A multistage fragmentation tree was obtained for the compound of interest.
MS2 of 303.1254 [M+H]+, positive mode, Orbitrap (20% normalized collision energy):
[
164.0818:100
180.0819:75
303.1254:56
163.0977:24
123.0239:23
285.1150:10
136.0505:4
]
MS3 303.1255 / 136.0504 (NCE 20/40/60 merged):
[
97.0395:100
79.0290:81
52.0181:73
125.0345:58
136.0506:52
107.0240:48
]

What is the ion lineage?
C15H16FN4O2+, minus C9H10FNO gives C6H6N3O+
Question: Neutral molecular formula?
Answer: C15H15FN4O2
Question: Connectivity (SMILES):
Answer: O=C(NCCCNC(=O)c1ccccc1F)c1cnccn1
